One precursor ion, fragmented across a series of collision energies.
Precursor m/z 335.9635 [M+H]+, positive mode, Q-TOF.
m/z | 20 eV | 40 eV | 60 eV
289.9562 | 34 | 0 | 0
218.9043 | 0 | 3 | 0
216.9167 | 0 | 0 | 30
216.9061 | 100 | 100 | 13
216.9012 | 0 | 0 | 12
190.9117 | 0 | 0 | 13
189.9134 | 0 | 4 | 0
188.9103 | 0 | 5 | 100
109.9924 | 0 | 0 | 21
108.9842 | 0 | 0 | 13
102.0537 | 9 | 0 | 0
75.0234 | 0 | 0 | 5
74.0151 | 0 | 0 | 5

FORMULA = C11H11BrClNO4
SMILES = CC(O)(CNC(=O)c1ccc(Br)cc1Cl)C(=O)O
